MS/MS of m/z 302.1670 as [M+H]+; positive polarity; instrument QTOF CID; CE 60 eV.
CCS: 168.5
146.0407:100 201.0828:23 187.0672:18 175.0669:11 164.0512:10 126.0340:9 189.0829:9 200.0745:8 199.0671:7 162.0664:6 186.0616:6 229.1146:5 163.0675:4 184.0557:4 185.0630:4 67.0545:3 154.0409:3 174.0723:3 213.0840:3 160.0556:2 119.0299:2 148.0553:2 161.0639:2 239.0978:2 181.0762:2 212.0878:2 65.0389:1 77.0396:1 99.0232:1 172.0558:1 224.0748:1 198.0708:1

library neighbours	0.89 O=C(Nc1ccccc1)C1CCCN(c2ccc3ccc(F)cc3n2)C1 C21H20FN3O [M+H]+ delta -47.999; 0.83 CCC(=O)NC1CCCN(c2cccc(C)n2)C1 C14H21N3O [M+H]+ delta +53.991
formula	C17H20FN3O
groups	amide; benzene ring; pyridine; piperidine; aryl fluoride
smiles	c1(F)ccc2ccc(N3CCCC(C(=O)NCC)C3)nc2c1
name	N-ethyl-1-(7-fluoroquinolin-2-yl)piperidine-3-carboxamide
